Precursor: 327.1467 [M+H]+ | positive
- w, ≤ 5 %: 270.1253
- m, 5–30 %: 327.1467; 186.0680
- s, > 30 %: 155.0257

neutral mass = 326.1397
candidate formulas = C15H23N2O4P (-0.4 ppm), C16H23ClN2O3 (-0.9 ppm), C13H26O7S (-1.5 ppm), C11H20F2N4O5 (-2.3 ppm), C17H18N4O3 (+4.7 ppm); 20 CHNOPSFCl formulas within 5 ppm
formula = C16H23ClN2O3
smiles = COc1ccc(Cl)cc1CN(C)C(=O)NC1CCCOCC1
instrument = Orbitrap ID-X
collision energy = NCE 20
